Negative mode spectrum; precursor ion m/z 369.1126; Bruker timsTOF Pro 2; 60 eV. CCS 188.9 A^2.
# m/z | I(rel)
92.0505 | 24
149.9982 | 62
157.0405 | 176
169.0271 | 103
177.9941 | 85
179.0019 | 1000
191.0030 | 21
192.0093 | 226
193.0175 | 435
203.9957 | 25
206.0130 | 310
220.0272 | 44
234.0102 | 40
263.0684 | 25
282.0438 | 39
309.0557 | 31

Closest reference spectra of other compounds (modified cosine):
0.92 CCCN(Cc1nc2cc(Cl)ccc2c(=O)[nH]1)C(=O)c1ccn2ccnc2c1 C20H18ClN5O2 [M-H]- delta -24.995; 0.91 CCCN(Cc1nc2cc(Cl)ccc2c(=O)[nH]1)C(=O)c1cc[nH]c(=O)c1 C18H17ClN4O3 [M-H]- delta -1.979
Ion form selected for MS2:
[M-H]-
Formulas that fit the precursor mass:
C19H19ClN4O2 (+0.6 ppm), C16H19FN2O7 (+6.1 ppm), C17H18ClF3N4 (+7.2 ppm), C18H20F2O6 (-7.9 ppm), C16H29Cl2O3P (-8.8 ppm); 118 CHNOPSFCl formulas within 10 ppm
Which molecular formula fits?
C19H19ClN4O2
What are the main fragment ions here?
206.0130 C9H5ClN3O-, 193.0175 C9H6ClN2O-, 179.0019 C8H4ClN2O-
Annotated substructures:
amide, benzene ring, pyridine, pyrimidine, aryl chloride
Inferred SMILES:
CCCN(Cc1nc2cc(Cl)ccc2c(=O)[nH]1)C(=O)c1ccnc(C)c1
